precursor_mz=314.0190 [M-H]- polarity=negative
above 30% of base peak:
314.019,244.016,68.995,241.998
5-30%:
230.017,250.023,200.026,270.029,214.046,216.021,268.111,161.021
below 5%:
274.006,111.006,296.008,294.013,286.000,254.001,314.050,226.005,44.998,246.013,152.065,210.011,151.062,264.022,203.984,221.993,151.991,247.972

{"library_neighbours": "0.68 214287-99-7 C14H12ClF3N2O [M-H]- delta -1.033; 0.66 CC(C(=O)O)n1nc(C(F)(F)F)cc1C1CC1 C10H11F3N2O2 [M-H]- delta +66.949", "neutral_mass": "315.0274", "formula": "C14H9ClF3NO2", "fragments": "250.023 C13H7ClF2N-, 244.016 C13H7ClNO2-, 241.998 C11H4ClF3N-, 230.017 C13H6ClFN-, 68.995 CF3-", "smiles": "O=C1Nc2ccc(Cl)cc2C(C#CC2CC2)(C(F)(F)F)O1", "name": "efavirenz", "main_genus": "Stachybotrys", "instrument": "Orbitrap ID-X", "collision_energy": "NCE 20%"}
